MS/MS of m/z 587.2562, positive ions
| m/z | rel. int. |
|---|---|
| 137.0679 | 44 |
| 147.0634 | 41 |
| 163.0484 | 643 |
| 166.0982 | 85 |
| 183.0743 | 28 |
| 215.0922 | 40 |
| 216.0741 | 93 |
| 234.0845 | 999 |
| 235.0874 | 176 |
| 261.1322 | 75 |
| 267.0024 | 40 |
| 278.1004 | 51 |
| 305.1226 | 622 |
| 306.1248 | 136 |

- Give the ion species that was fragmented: [2M+Na]+
- Give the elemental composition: C12H18N4O4
- Annotated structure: CC(NC(=O)CN(C)C(=O)C(C)n1cccn1)C(=O)O
- Which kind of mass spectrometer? Bruker timsTOF Pro 2
- CE: 60 eV
- CCS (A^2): 219.3
